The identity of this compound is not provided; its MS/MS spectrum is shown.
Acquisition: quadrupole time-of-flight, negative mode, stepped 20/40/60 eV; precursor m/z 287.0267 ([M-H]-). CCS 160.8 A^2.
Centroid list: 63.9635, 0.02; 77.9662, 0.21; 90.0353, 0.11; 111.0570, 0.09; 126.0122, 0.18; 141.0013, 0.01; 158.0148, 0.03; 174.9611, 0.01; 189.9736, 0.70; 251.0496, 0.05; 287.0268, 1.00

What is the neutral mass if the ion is [M-H]-? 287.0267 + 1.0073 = 288.0340 Da.
Taking C11H13ClN2O3S from the 58 candidates at 10 ppm (+1.5 ppm error, RDBE 6).
Fragment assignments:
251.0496 C11H11N2O3S-, loss of hydrogen chloride (ClH)
189.9736 C6H5ClNO2S-, loss of C5H7NO
111.0570 C5H7N2O-, loss of C6H5ClO2S
77.9662 NO2S-, loss of C11H12ClNO
Possible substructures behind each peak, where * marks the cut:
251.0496 *c1ccccc1S(=O)(=O)NC1CC(=O)N(C)C1
189.9736 *NS(=O)(=O)c1ccccc1Cl
111.0570 *NC1CC(=O)N(C)C1
77.9662 *NS(*)(=O)=O
Compound: 2-chloro-N-(1-methyl-5-oxopyrrolidin-3-yl)benzene-1-sulfonamide. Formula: C11H13ClN2O3S. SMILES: CN1CC(NS(=O)(=O)c2ccccc2Cl)CC1=O.
